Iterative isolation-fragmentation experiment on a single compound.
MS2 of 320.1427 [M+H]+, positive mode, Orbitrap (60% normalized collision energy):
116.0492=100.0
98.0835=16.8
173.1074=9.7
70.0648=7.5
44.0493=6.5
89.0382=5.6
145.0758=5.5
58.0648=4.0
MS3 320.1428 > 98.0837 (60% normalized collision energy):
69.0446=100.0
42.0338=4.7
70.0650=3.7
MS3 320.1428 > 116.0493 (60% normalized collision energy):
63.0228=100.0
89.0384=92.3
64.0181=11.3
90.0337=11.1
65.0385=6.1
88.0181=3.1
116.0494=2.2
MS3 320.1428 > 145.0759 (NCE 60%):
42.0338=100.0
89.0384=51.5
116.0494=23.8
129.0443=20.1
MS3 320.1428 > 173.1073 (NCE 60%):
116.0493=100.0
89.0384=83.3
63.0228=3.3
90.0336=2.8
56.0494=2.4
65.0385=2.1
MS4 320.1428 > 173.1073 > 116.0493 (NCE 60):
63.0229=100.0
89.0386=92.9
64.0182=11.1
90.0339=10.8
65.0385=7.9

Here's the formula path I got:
C16H22N3O2S+ -(C11H12NO2S)-> C5H10N2+
C16H22N3O2S+ -(C8H16N2O2S)-> C8H6N+
C16H22N3O2S+ -(C7H13NO2S)-> C9H9N2+
C16H22N3O2S+ -(C5H9NO2S)-> C11H13N2+ -(C3H7N)-> C8H6N+
{"formula": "C16H21N3O2S", "smiles": "N#Cc1cccc(CN2CCCN(S(=O)(=O)C3CC3)CC2)c1"}
